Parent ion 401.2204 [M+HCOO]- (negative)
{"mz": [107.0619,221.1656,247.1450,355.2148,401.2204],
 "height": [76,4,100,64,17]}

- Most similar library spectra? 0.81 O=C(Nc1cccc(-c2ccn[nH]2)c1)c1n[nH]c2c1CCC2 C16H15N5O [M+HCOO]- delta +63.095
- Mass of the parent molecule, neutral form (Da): 356.2212
- From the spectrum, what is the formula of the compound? C20H28N4O2
- Assigned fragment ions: 355.2148 C20H27N4O2-; 247.1450 C14H19N2O2-; 221.1656 C13H21N2O-; 107.0619 C6H7N2-
- Detected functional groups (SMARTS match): amide, urea, pyridine
- What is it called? N-[2-({[(2-methylpyridin-4-yl)carbamoyl]amino}methyl)adamantan-2-yl]acetamide
- Elucidated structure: CC(=O)NC1(CNC(=O)Nc2ccnc(C)c2)C2CC3CC(C2)CC1C3
- Instrument: Bruker timsTOF Pro 2
- Energy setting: 20/40/60 eV combined
- Collision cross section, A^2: 199.5
